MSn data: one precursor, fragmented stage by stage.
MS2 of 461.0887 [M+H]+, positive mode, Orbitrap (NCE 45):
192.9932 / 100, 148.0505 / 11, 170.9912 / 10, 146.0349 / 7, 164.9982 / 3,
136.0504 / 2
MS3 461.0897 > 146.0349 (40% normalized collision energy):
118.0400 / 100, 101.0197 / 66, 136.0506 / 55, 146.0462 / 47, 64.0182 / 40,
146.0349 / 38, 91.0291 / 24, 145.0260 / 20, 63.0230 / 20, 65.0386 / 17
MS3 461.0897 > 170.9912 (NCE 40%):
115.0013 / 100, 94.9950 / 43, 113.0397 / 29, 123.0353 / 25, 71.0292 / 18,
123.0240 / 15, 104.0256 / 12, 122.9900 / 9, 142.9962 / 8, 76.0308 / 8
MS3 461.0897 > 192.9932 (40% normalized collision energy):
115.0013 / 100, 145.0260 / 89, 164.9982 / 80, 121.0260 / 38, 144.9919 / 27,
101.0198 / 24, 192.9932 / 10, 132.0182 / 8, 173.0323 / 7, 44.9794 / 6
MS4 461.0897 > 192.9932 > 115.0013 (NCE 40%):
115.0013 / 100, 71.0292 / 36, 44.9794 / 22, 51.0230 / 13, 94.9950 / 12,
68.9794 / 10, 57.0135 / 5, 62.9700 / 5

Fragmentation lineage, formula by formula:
C21H16F3N4O3S+ -(C14H12F3NO2S)-> C7H4N3O+
C21H16F3N4O3S+ -(C14H12F2N4O)-> C7H4FO2S+
C21H16F3N4O3S+ -(C14H12N4O2)-> C7H4F3OS+
Formula	C21H15F3N4O3S
Class	Trifluoromethylbenzenes
Smiles	O=C(NCc1ccc(S(=O)(=O)c2cccc(C(F)(F)F)c2)cc1)c1cnc2[nH]ncc2c1
